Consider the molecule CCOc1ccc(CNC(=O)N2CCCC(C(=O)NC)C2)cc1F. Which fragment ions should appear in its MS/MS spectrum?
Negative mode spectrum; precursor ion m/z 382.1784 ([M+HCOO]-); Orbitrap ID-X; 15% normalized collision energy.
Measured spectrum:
44.9976 <100>
141.1024 <28>
336.1722 <52> <C17H23FN3O3->
382.1779 <5>
